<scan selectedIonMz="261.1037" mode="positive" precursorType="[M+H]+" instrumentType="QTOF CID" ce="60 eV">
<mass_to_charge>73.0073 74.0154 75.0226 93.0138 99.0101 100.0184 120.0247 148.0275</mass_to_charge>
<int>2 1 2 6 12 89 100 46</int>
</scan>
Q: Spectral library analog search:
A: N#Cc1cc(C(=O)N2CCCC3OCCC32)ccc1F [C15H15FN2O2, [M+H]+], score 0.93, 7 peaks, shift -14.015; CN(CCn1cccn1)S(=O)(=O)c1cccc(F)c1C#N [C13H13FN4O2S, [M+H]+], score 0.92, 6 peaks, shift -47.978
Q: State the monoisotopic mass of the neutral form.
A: 260.0961
Q: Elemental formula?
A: C14H13FN2O2
Q: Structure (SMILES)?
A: N#Cc1cc(C(=O)N2CCOCC23CC3)ccc1F
